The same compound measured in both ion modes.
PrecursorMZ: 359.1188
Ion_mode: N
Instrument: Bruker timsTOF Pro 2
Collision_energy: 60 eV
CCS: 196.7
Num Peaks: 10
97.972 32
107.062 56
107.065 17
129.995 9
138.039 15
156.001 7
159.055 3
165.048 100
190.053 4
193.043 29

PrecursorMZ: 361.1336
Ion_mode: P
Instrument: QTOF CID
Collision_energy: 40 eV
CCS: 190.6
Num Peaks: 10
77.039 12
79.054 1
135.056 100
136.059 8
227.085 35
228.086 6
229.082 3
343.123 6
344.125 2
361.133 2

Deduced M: 360.1261 from 359.1188 as [M-H]-, 360.1263 from 361.1336 as [M+H]+.
Empirical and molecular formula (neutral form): C17H20N4O3S. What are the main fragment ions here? from the [M-H]- precursor, 165.048 C8H9N2S-, 156.001 C5H4N2O2S-, 138.039 C7H8NS-, 107.062 C6H7N2-. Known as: methyl 4-cyclopentyl-2-(5-cyclopropyl-1H-pyrazole-3-amido)-1,3-thiazole-5-carboxylate. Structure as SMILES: COC(=O)c1sc(NC(=O)c2cc(C3CC3)[nH]n2)nc1C1CCCC1.
